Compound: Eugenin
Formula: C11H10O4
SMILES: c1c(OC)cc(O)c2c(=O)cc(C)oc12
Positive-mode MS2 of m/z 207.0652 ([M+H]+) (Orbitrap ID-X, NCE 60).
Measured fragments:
67.0176=0.04
81.0333=0.02
118.0411=0.03 C8H6O+
135.0440=0.04 C8H7O2+
136.0518=0.04
141.0545=0.03
145.0284=0.02 C9H5O2+
146.0362=0.07 C9H6O2+
147.0439=0.03 C9H7O2+
163.0390=0.06 C9H7O3+
164.0467=1.00 C9H8O3+
167.0340=0.03
178.0263=0.03 C9H6O4+
192.0418=0.14 C10H8O4+
207.0654=0.12 C11H11O4+
